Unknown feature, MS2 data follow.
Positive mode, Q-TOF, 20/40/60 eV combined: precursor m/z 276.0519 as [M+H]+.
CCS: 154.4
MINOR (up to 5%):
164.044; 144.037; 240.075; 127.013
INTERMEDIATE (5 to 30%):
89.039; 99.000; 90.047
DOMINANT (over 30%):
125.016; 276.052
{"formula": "C11H9ClF3N3", "smiles": "FC(F)(F)c1c[nH]c(NCc2ccccc2Cl)n1"}
